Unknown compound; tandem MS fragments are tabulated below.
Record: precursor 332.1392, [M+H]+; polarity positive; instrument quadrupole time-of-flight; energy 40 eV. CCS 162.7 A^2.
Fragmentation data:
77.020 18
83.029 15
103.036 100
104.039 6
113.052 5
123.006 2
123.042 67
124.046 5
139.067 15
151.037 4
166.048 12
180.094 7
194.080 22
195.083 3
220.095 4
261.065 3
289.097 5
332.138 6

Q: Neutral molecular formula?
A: C15H17F4N3O
Q: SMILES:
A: C1CCC1(C(=O)N1CCN(c2ccc(F)cn2)CC1)C(F)(F)F
